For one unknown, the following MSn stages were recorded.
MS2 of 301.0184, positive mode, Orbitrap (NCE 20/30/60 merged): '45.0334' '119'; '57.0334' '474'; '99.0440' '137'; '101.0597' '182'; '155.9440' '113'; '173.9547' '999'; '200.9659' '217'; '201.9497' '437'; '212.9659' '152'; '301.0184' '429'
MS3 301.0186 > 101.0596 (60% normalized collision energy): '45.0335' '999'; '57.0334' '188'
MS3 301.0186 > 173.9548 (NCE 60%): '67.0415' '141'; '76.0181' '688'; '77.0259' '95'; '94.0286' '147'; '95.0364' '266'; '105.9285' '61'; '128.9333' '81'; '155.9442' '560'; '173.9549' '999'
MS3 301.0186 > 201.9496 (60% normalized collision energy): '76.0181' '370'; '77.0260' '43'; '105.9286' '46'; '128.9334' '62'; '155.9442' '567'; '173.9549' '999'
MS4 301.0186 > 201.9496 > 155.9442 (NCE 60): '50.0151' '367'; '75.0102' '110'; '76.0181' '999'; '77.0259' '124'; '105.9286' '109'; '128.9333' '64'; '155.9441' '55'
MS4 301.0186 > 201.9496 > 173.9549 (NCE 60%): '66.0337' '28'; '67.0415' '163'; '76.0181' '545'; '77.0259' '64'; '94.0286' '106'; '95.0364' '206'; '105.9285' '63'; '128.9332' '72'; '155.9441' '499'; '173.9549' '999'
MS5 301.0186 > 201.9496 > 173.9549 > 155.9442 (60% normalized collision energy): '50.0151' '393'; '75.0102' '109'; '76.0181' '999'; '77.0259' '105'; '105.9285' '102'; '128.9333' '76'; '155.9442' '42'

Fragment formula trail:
C11H14BrN2O3+ -(C6H5BrN2O)-> C5H9O2+
Q: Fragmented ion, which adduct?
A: [M+H]+
Q: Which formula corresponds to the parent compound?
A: C11H13BrN2O3
Q: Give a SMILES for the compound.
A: O=C(NCC1COCCO1)c1ncccc1Br
